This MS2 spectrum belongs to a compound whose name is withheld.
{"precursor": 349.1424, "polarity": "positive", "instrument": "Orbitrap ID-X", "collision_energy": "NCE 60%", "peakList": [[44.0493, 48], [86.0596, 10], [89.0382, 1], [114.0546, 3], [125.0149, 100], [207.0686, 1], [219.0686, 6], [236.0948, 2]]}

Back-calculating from [M+H]+, 349.1424 - 1.0073 yields a neutral mass of 348.1351 Da.
40 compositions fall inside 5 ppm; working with C17H21ClN4O2 (-0.5 ppm; RDBE 9).
Fragment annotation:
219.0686 C12H12ClN2+, loss of C5H10N2O2
125.0149 C7H6Cl+, loss of C10H16N4O2; chlorobenzyl
114.0546 C5H8NO2+, loss of C12H14ClN3
86.0596 C4H8NO+, loss of C13H14ClN3O
44.0493 C2H6N+, loss of C15H16ClN3O2
Conclusion: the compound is CC(=O)N(C)CC(=O)NCCc1cn(Cc2ccc(Cl)cc2)cn1, formula C17H21ClN4O2.
